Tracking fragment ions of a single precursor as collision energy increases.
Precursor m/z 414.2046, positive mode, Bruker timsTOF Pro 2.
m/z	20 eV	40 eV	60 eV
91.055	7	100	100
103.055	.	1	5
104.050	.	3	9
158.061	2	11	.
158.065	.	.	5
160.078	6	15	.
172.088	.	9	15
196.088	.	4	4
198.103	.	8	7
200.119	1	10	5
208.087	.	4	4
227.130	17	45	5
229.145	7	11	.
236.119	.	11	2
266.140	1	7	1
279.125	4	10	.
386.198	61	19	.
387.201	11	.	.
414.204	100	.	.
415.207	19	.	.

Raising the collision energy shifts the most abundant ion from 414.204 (C23H24N7O+) to 91.055 (C7H7+).
1. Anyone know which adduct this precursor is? [M+H]+
2. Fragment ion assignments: 229.145 C13H17N4+, 227.130 C13H15N4+, 172.088 C10H10N3+, 91.055 C7H7+
3. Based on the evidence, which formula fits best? C23H23N7O
4. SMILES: O=C(c1cn(Cc2ccccc2)nn1)N1CCCC(c2n[nH]c(-c3ccccc3)n2)C1
